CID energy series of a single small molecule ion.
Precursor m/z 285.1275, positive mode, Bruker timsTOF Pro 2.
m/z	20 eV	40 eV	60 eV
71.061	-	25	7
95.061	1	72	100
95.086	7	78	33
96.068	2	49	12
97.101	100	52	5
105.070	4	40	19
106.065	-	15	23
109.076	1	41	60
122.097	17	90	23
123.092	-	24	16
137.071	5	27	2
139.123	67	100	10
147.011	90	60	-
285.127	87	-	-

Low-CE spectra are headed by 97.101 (C7H13+); high-CE spectra are headed by 95.061 (C5H7N2+).
1. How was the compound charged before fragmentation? [M+H]+
2. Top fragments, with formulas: 139.123 C8H15N2+; 137.071 C7H9N2O+; 123.092 C7H11N2+; 109.076 C6H9N2+; 97.101 C7H13+; 96.068 C5H8N2+; 95.086 C7H11+; 95.061 C5H7N2+
3. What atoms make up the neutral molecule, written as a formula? C13H20N2O3S
4. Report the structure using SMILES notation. O=S(=O)(Cc1nc(C2CCCC(C)C2)no1)C1CC1
